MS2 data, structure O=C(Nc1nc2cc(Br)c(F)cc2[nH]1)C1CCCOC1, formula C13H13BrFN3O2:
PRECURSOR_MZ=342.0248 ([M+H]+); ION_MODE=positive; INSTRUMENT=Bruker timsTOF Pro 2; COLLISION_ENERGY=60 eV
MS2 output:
over 30%: 151.054 | 5 to 30%: 136.043 [C7H5FN2+] 163.054 177.034 213.954 [C7H4BrFN2+] 229.973 [C7H6BrFN3+] 241.973 [C8H6BrFN3+]
